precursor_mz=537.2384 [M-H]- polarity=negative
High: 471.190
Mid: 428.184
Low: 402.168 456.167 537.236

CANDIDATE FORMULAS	C28H35ClN6O3 (-0.4 ppm), C32H37F2O3P (+1.6 ppm), C19H42ClF2N6O3PS (+4.4 ppm), C21H37F2N6O6P (-4.4 ppm); 185 CHNOPSFCl formulas within 5 ppm
FORMULA	C28H35ClN6O3
PRECURSOR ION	C28H34ClN6O3-
FRAGMENTS	471.190 C23H28ClN6O3-, 428.184 C22H27ClN5O2-
GROUPS	amide; methoxy; tertiary amine; aniline nitrogen; benzene ring; morpholine; pyrimidine
SMILES	COc1c(Nc2ncc(Cl)c(NC3C4C=CC(C4)C3C(N)=O)n2)ccc2c1CCC(N1CCOCC1)CC2
INSTRUMENT	Orbitrap ID-X
COLLISION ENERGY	30% (normalized)
